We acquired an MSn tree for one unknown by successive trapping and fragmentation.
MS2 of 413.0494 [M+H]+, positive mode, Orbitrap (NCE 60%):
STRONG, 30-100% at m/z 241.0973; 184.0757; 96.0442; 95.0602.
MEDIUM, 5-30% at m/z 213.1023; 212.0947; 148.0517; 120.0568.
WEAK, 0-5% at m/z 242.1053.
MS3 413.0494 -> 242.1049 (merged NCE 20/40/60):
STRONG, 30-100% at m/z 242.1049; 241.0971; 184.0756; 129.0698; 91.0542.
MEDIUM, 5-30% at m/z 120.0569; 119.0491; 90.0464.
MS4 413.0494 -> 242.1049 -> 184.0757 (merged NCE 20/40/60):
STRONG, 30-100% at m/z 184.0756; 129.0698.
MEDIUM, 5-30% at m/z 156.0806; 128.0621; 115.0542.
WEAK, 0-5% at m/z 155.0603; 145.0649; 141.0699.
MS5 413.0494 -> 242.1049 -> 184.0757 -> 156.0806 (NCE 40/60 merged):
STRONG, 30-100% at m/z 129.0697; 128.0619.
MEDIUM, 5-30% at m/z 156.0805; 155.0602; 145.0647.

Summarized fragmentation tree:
C20H18BrN2O3+ -(C6H4BrO)-> C14H14N2O2+
formula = C20H17BrN2O3
smiles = c1(C(=O)Nc2cccnc2)ccc(OC)c(COc2ccccc2Br)c1
name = 3-[(2-bromophenoxy)methyl]-4-methoxy-N-(3-pyridinyl)benzamide
